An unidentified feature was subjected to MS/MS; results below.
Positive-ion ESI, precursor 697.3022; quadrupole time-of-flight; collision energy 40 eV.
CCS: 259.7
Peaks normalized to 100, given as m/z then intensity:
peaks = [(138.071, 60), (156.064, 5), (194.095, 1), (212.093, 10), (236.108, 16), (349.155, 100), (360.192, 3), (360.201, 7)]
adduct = [2M+H]+
formula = C18H21FN2O4
groups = carboxylic acid; amide; lactam; benzene ring; piperidine; aryl fluoride
smiles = OC(=O)C1CCN(C(=O)C2CC(=O)N(C)C2c2ccc(F)cc2)CC1
name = 1-[2-(4-fluorophenyl)-1-methyl-5-oxopyrrolidine-3-carbonyl]piperidine-4-carboxylic acid
